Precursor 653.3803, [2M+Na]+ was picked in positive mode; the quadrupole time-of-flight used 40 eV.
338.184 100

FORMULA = C18H25N3O2
RDBE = 8
